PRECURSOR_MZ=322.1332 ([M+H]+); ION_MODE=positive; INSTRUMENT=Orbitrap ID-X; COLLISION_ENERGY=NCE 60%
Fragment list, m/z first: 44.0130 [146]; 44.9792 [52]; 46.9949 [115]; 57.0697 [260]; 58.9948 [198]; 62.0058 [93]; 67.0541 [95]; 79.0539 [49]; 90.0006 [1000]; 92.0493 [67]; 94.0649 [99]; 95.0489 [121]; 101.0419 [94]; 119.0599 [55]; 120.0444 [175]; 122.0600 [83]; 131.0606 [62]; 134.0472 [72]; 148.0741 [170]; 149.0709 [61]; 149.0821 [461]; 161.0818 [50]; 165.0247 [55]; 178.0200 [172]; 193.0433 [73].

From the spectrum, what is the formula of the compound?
C14H19N5O2S
Structure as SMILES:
COc1ccccc1-n1nnnc1SCC(=O)NC(C)(C)C
